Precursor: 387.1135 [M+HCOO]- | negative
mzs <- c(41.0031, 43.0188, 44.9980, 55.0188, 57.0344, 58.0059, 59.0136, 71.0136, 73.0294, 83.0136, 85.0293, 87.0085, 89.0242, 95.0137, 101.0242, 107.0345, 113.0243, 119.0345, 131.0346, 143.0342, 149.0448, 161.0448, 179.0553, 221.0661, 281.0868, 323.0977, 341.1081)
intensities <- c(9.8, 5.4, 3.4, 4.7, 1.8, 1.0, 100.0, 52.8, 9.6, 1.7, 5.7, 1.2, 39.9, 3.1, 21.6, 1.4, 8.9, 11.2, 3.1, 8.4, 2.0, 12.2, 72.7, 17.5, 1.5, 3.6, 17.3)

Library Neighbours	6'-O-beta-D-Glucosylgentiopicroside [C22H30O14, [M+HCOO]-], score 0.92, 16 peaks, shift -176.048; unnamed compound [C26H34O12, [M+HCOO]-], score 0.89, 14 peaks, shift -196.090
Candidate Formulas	C15H12F2N8 (0.0 ppm), C16H20ClFN2O3 (+1.9 ppm), C12H22O11 (-2.7 ppm), C15H25Cl2FO3 (-3.5 ppm); 35 CHNOPSFCl formulas within 5 ppm
Formula	C12H22O11
Fragments	341.1081 C12H21O11-; 221.0661 C8H13O7-; 179.0553 C6H11O6-; 161.0448 C6H9O5-; 101.0242 C4H5O3-; 89.0242 C3H5O3-; 71.0136 C3H3O2-; 59.0136 C2H3O2-
Class	Organic oxygen compounds > Organooxygen compounds
Groups	alcohol; glycoside
Smiles	OCC1OC(OCC2OC(O)(CO)C(O)C2O)C(O)C(O)C1O
Instrument	Orbitrap ID-X, MSn scans merged into one pseudo-MS2
Collision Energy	merged NCE 15/20/40/60
